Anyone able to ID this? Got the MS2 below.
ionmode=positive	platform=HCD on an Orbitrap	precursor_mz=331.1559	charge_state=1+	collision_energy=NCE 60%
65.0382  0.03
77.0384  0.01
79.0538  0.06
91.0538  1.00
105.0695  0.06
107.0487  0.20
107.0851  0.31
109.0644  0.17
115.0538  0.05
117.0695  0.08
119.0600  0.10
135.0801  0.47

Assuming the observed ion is [M+H]+, M is 331.1559 - 1.0073 = 330.1486 Da.
Formula: C19H23ClN2O, -3.8 ppm, RDBE 9 (one of 28 candidates at 5 ppm).
Product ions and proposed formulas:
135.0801 C9H11O+, loss of C10H13ClN2
117.0695 C9H9+, loss of C10H15ClN2O
109.0644 C7H9O+, loss of C12H15ClN2
107.0851 C8H11+, loss of C11H13ClN2O
107.0487 C7H7O+, loss of C12H17ClN2
91.0538 C7H7+, loss of C12H17ClN2O; benzyl/tropylium
79.0538 C6H7+, loss of C13H17ClN2O
Cleaved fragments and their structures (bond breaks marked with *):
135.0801 *Cc1ccccc1OCC
91.0538 *Cc1ccccc1*
The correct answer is 1-(4-chlorophenyl)-4-(2-ethoxybenzyl)piperazine, C19H23ClN2O, SMILES CCOc1ccccc1CN1CCN(c2ccc(Cl)cc2)CC1.
